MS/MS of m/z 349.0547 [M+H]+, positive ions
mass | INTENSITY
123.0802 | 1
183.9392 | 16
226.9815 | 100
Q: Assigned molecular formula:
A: C16H17BrN2O2
Q: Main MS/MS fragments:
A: 226.9815 C8H8BrN2O+, 183.9392 C6H3BrNO+
Q: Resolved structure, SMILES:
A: Cc1ccc(OCCNC(=O)c2cncc(Br)c2)cc1C
Q: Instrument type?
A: Orbitrap ID-X
Q: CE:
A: NCE 30%
